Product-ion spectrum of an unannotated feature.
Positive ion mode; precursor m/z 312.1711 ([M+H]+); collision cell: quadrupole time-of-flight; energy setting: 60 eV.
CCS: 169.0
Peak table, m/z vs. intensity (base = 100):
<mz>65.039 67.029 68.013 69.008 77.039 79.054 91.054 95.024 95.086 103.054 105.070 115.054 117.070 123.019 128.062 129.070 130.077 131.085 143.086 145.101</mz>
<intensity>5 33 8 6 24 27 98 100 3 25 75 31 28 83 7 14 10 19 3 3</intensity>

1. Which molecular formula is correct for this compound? C18H21N3O2
2. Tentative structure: CC1(c2ccccc2)CCCN(C(=O)c2ccc(=O)[nH]n2)CC1
